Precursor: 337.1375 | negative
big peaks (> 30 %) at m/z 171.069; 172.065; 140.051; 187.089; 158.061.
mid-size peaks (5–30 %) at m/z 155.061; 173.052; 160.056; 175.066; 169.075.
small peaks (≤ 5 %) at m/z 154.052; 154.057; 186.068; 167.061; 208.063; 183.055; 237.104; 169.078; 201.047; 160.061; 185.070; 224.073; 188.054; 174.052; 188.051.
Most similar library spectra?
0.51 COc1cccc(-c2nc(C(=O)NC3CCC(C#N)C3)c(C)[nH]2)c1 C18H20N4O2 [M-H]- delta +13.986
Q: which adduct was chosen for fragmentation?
[M-H]-
Uncharged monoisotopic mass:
338.1442
Which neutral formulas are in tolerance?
C10H20F2N8OS (-0.3 ppm), C14H21F3N2O4 (-1.7 ppm), C17H20F2N2O3 (+1.7 ppm), C13H19FN8S (+3.1 ppm), C10H23FN8S2 (-6.9 ppm); 50 CHNOPSFCl formulas within 10 ppm
Molecular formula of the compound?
C17H20F2N2O3
Neutral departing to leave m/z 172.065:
C7H11F2O2
Compound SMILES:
Cc1cc(NCC2(O)CCOCC2)c2cc(OC(F)F)ccc2n1
Which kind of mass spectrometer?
Bruker timsTOF Pro 2
Which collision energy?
60 eV
Collision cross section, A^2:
180.3
